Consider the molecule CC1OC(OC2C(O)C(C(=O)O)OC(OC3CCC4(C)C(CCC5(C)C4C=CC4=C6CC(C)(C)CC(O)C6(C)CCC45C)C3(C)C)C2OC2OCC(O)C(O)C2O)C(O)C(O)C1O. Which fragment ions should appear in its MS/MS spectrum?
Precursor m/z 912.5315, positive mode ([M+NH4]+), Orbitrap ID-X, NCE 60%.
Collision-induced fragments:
67.054 29 C5H7+
71.049 46 C4H7O+
81.070 62 C6H9+
85.028 72 C4H5O2+
95.085 100
105.070 26
107.085 35
109.101 35
119.085 47
121.101 31
133.101 31
145.101 32
159.117 27
161.132 29
173.132 22
201.164 22 C15H21+
